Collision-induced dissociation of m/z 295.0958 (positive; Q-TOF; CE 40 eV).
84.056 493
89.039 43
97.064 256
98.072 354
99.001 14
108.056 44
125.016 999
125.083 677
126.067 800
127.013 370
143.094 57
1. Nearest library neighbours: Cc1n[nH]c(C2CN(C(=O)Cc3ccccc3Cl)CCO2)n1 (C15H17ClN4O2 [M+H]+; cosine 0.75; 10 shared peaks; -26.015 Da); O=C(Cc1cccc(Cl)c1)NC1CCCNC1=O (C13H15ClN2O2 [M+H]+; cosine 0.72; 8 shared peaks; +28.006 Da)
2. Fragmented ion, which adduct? [M+H]+
3. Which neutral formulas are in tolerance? C13H15ClN4O2 (+0.6 ppm), C13H14F4O3 (+2.1 ppm), C11H11FN6O3 (+2.9 ppm), C10H18F4O3S (-9.4 ppm), C13H20ClFO2S (+9.7 ppm); 48 CHNOPSFCl formulas within 10 ppm
4. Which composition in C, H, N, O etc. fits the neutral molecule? C13H15ClN4O2
5. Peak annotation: 143.094 C5H11N4O+; 126.067 C5H8N3O+; 125.083 C5H9N4+; 125.016 C7H6Cl+; 108.056 C5H6N3+; 98.072 C4H8N3+; 89.039 C7H5+; 84.056 C3H6N3+
6. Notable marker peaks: 125.016 = chlorobenzyl
7. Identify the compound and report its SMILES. Cc1nc(C(CO)NC(=O)Cc2ccc(Cl)cc2)n[nH]1
